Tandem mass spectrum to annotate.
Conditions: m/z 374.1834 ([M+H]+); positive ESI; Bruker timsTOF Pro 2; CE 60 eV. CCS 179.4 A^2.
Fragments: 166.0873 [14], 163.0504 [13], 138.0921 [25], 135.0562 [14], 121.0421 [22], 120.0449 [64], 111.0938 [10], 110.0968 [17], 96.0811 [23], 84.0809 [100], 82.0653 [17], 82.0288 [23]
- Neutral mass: 373.1750
- How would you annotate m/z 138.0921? C8H12NO+
- Structurally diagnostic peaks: 84.0809 = tetrahydropyridinium (piperidine type)
- Molecular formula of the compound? C18H23N5O4
- Structural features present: amide, lactam, secondary amine, piperidine, piperazine, furan
- What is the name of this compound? 1-(1-{3-[3-(furan-2-yl)-1,2,4-oxadiazol-5-yl]propanoyl}piperidin-3-yl)piperazin-2-one
- Structure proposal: O=C(CCc1nc(-c2ccco2)no1)N1CCCC(N2CCNCC2=O)C1
